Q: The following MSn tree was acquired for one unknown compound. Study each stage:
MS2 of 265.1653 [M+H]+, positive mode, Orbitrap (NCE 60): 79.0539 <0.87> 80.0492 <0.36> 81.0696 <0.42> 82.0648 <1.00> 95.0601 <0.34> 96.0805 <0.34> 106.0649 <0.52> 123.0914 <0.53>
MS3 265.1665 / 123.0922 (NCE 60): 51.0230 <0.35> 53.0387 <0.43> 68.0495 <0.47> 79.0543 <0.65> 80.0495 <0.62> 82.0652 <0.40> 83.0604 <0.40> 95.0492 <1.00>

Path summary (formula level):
C13H21N4O2+, minus C6H10N2O2 gives C7H11N2+
FORMULA: C13H20N4O2
SMILES: C1CC1NC(=O)N1CCC(Cc2noc(C)n2)CC1
